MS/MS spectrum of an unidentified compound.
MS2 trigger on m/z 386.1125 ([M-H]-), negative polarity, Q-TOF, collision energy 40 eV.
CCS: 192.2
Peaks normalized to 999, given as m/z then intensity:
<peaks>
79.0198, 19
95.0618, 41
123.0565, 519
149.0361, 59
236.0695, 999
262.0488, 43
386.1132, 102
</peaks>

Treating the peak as [M-H]- leaves a neutral of 386.1125 + 1.0073 = 387.1198 Da.
formula_candidates=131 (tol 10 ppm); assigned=C20H16F3N3O2; error=+0.8 ppm; rdbe=13
Proposed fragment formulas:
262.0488 C14H7F3NO-, loss of C6H8N2O
236.0695 C13H9F3N-, loss of C7H6N2O2
149.0361 C7H5N2O2-, loss of C13H10F3N
123.0565 C6H7N2O-, loss of C14H8F3NO
95.0618 C5H7N2-, loss of C15H8F3NO2
Substructure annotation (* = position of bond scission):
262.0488 *C(=O)Nc1ccc(-c2ccccc2)c(C(F)(F)F)c1
236.0695 *Nc1ccc(-c2ccccc2)c(C(F)(F)F)c1
149.0361 *C(=O)c1c(C)c(C)n[nH]c1=O
123.0565 *c1c(C)c(C)n[nH]c1=O
Best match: Cc1n[nH]c(=O)c(C(=O)Nc2ccc(-c3ccccc3)c(C(F)(F)F)c2)c1C [C20H16F3N3O2]
